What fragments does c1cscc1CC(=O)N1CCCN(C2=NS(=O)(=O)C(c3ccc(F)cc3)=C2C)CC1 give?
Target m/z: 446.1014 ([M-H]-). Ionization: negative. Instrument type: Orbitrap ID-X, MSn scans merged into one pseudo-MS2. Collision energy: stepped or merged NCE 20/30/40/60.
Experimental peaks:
strong (>30%): 258.1403 [C15H17FN3-] 322.1027 [C15H17FN3O2S-]
medium (5-30%): 70.0662 [C4H8N-] 98.0724 126.9857 146.0406 256.0587 [C10H14N3OS2-] 382.1378 [C21H21FN3OS-]
